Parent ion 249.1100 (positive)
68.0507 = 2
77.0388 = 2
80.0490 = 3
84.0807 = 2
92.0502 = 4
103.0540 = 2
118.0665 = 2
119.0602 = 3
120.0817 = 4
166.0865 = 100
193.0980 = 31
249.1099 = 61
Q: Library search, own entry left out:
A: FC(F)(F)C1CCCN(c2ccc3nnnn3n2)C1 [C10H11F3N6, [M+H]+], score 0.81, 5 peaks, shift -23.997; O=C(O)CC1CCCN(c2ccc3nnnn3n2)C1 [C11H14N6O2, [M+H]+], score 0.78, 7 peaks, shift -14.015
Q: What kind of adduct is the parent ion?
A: [M+H]+
Q: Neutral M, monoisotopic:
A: 248.1022
Q: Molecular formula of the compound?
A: C10H12N6O2
Q: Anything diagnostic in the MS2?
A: 84.0807 = tetrahydropyridinium (piperidine type)
Q: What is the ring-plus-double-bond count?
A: 8
Q: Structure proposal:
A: O=C(O)C1CCCN(c2ccc3nnnn3n2)C1
Q: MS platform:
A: Bruker timsTOF Pro 2
Q: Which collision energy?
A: stepped 20/40/60 eV
Q: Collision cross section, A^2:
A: 154.1
